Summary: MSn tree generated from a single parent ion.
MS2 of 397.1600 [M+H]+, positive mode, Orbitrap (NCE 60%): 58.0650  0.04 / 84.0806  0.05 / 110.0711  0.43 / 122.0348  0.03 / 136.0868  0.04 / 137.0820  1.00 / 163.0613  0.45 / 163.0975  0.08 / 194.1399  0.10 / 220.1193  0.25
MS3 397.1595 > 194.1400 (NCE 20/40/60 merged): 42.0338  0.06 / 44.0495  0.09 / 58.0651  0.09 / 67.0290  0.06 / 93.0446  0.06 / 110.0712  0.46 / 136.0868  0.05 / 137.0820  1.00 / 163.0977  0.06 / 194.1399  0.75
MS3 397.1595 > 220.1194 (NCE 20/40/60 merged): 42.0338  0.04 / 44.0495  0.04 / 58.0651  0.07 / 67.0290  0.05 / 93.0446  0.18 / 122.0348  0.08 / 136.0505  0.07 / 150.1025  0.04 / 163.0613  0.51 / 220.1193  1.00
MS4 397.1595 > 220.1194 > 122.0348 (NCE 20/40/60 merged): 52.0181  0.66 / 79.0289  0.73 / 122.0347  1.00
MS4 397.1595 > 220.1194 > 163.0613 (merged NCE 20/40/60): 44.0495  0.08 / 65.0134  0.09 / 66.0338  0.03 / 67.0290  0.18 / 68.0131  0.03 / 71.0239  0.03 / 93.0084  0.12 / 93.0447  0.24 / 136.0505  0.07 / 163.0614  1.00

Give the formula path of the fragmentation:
C17H20F3N6O2+ -(C8H4F3NO2)-> C9H16N5+
C17H20F3N6O2+ -(C7H6F3NO)-> C10H14N5O+ -(C5H10N2)-> C5H4N3O+
C17H20F3N6O2+ -(C7H6F3NO)-> C10H14N5O+ -(C3H7N)-> C7H7N4O+
Formula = C17H19F3N6O2
Smiles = C1CN(c2cc(NC(=O)Nc3ccc(OC(F)(F)F)cc3)ncn2)CCN1C
